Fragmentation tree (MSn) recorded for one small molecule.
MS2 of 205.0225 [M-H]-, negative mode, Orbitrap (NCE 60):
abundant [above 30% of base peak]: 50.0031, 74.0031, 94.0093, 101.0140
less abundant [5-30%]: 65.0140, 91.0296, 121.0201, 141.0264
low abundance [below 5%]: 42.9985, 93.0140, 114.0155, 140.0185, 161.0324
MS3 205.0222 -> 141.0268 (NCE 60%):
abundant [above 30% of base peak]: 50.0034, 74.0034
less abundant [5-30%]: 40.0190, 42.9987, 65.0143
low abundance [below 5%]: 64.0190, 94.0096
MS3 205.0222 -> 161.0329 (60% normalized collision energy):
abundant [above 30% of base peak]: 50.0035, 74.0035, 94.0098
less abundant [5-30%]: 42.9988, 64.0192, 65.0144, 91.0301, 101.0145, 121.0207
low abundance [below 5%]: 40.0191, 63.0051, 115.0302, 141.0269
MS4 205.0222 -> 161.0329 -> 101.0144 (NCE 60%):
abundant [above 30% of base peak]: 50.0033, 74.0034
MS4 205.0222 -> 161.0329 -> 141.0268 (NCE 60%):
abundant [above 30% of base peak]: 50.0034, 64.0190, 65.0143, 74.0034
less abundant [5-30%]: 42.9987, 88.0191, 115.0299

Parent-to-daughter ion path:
C7H4F3N2O2- -(CHFO2)-> C6H3F2N2-
C7H4F3N2O2- -(CO2)-> C6H4F3N2- -(F3H3)-> C6HN2-
C7H4F3N2O2- -(CO2)-> C6H4F3N2- -(FH)-> C6H3F2N2-
- Which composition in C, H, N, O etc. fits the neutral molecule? C7H5F3N2O2
- Record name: 3-Amino-6-(trifluoromethyl)picolinic acid
- Structure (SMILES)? Nc1ccc(C(F)(F)F)nc1C(=O)O
